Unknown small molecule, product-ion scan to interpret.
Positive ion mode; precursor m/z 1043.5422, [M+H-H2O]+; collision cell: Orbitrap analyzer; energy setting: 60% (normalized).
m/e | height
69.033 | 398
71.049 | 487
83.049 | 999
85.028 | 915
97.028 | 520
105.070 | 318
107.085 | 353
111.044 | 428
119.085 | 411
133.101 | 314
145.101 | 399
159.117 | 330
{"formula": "C52H84O22", "smiles": "C1(O)C(OC2C(C)OC(OC3C(OC(=O)C45CCC(C)(C)CC4C4=CCC6C7(C)CC(O)C(O)C(C)(CO)C7C(O)CC6(C)C4(C)CC5)OCC(O)C3O)C(O)C2O)OCC(O)C1OC1OC(C)C(O)C(O)C1O"}
